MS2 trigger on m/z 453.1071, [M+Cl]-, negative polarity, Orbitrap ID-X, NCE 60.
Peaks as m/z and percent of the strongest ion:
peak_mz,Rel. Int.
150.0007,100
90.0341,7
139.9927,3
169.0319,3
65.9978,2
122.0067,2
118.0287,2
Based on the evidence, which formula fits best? C21H26N2O3S2
Identify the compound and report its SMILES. CCOC(=O)c1c(NC(=S)NCc2ccccc2)sc2c1CC(C)(CC)OC2
